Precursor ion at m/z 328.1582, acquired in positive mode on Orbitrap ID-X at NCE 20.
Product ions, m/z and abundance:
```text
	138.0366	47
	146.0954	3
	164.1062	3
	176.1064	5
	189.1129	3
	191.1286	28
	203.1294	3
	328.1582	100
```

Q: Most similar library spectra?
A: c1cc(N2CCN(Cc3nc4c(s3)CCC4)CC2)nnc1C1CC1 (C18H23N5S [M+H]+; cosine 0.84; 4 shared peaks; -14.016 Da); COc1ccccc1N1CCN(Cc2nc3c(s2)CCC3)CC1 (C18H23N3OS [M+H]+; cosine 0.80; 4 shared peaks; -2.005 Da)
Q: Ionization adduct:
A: [M+H]+
Q: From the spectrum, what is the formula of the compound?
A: C17H21N5S
Q: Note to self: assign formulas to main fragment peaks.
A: 191.1286 C10H15N4+; 189.1129 C10H13N4+; 138.0366 C7H8NS+
Q: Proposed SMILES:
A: c1cnc(N2CC3CN(Cc4nc5c(s4)CCC5)CC3C2)nc1
